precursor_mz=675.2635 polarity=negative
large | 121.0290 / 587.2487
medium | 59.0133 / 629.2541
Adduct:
[M+HCOO]-
Candidate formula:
C33H42O12
Which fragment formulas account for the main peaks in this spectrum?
587.2487 C31H39O11-, 121.0290 C7H5O2-, 59.0133 C2H3O2-
double_bond_equivalents:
13
Chemical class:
Prenol lipids / Diterpenoids
Structure, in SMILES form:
CC(=O)OC1CC2(O)C(OC(=O)c3ccccc3)C3C4(OC(C)=O)COC4CC(O)C3(C)C(O)C(OC(C)=O)C(=C1C)C2(C)C
Which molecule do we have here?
9-Dihydro-13-acetylbaccatin III
In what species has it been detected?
Taxus wallichiana
Instrument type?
Orbitrap ID-X
CE:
stepped or merged NCE 15/20/60
